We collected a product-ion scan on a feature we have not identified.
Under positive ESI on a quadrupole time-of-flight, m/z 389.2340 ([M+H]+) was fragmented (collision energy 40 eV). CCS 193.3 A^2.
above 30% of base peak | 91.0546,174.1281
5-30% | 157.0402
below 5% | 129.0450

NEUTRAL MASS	388.2263
PRECURSOR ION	C24H29N4O+
FORMULA	C24H28N4O
RDBE	13
SMILES	CCCN(C(=O)c1cccc2nccnc12)C1CCN(Cc2ccccc2)CC1
